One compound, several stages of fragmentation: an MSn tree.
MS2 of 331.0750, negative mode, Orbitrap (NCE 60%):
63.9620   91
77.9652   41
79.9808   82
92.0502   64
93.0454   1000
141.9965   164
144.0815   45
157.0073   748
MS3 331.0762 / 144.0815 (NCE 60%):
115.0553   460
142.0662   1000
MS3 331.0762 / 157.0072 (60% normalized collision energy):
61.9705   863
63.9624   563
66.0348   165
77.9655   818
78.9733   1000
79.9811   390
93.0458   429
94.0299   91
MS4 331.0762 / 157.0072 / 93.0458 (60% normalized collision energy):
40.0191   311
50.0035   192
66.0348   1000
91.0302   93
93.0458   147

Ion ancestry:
C16H15N2O4S-, minus C6H5NO4S gives C10H10N-
C16H15N2O4S-, minus C11H10O2 gives C5H5N2O2S-
How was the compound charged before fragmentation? [M-H]-
Elemental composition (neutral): C16H16N2O4S
Putative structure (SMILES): O=C(O)c1ncccc1S(=O)(=O)NC1CCc2ccccc2C1
Name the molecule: 3-[(1,2,3,4-tetrahydronaphthalen-2-yl)sulfamoyl]pyridine-2-carboxylic acid
